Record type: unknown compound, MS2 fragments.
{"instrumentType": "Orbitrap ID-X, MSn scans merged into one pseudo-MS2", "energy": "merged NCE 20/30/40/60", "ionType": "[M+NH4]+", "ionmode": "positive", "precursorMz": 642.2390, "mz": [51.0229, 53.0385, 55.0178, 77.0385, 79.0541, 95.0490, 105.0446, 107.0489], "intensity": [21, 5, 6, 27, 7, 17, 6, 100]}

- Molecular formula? C29H36O15
- Record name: Bletilloside A
- Any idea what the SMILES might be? COc1cc(C=CC(=O)OCc2ccc(OC3OC(CO)C(O)C(O)C3O)cc2)ccc1OC1OC(CO)C(O)C(O)C1O
